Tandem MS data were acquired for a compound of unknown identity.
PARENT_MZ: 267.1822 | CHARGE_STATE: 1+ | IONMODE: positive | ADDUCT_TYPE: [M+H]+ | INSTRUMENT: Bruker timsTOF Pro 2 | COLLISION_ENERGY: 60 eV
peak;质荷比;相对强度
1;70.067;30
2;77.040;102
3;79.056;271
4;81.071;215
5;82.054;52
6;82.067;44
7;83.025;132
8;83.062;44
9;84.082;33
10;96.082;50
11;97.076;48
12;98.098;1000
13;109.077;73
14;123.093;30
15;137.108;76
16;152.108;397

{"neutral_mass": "266.1743", "precursor_ion": "C13H23N4O2+", "fragments": "152.108 C9H14NO+, 98.098 C6H12N+, 79.056 C6H7+", "formula": "C13H22N4O2", "rdbe": "5", "groups": "amide; primary amine; piperidine", "smiles": "n1oc(CCCC(=O)N2CCCCC2CN)nc1C"}
